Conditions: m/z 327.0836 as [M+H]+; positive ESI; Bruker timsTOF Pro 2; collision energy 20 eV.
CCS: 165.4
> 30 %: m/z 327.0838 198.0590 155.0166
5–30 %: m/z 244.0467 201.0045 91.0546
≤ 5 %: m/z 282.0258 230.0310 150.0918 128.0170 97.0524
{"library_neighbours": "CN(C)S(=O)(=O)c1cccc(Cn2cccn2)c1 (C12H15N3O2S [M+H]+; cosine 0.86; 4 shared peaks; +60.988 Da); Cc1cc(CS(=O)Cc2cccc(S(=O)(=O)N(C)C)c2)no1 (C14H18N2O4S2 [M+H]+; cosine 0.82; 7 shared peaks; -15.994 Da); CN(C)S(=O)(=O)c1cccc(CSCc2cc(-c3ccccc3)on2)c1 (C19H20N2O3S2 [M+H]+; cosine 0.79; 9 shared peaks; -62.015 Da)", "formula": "C14H18N2O3S2", "fragments": "244.0467 C10H14NO2S2+, 198.0590 C9H12NO2S+, 155.0166 C7H7O2S+", "rdbe": "7", "smiles": "Cc1cc(CSCc2cccc(S(=O)(=O)N(C)C)c2)no1", "name": "N,N-dimethyl-3-({[(5-methyl-1,2-oxazol-3-yl)methyl]sulfanyl}methyl)benzene-1-sulfonamide"}
